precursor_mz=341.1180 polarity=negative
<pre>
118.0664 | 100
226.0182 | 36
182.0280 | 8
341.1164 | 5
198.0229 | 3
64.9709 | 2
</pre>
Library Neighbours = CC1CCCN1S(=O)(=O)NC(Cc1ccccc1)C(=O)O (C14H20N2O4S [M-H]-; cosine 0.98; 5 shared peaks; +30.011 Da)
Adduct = [M-H]-
Candidate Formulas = C15H22N2O5S (+1.0 ppm), C10H20ClF5N4O (+2.0 ppm), C8H17ClF2N10O (+2.7 ppm), C14H27ClO5S (-4.4 ppm); 74 CHNOPSFCl formulas within 10 ppm
Formula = C15H22N2O5S
Precursor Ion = C15H21N2O5S-
Fragments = 226.0182 C9H8NO4S-, 182.0280 C8H8NO2S-, 118.0664 C8H8N-
Smiles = COC1CCN(S(=O)(=O)NC(Cc2ccccc2)C(=O)O)CC1
Instrument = Bruker timsTOF Pro 2
Collision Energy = 20 eV
Ccs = 180.6
